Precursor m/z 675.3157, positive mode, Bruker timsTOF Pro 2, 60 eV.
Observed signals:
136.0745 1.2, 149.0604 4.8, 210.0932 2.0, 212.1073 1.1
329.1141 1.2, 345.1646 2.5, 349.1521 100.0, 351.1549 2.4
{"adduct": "[2M+Na]+", "neutral_mass": "326.1630", "fragments": "349.1521 C19H22N2NaO3+, 149.0604 C9H9O2+", "formula": "C19H22N2O3", "groups": "amide, methoxy, aniline nitrogen, benzene ring, piperazine", "name": "1-[4-(2-methoxyphenyl)piperazin-1-yl]-2-phenoxyethan-1-one", "smiles": "COc1ccccc1N1CCN(C(=O)COc2ccccc2)CC1"}
